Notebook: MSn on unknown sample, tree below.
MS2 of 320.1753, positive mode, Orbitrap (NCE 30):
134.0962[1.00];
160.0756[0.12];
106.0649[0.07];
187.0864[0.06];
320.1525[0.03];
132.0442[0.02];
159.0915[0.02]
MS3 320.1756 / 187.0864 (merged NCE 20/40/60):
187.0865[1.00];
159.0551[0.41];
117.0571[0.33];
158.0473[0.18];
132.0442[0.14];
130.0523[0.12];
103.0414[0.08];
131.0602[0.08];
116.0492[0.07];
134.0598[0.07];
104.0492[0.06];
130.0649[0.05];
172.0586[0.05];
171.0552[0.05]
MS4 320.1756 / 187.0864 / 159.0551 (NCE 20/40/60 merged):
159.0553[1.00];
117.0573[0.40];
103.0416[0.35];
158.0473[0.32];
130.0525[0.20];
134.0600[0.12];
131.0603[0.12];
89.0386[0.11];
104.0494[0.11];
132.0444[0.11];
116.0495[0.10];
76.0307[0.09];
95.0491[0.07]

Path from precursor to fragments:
C20H22N3O+, minus C9H11N gives C11H11N2O+, minus C2H4 gives C9H7N2O+
Adduct	[M+H]+
Formula	C20H21N3O
Smiles	c1(NC(=O)N2CCCc3ccccc32)cn(CC)c2ccccc12
